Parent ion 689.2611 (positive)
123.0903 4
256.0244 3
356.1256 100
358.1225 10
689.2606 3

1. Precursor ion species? [2M+Na]+
2. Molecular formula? C16H20ClN5O
3. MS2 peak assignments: 123.0903 C5H12N2Na+
4. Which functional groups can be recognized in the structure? tertiary amine, urea, benzene ring, pyrazole, aryl chloride
5. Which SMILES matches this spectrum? Cc1cn(-c2ccc(Cl)cc2)nc1NC(=O)N1CC(N(C)C)C1
6. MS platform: Bruker timsTOF Pro 2
7. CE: 20/40/60 eV combined
8. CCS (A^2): 251.3
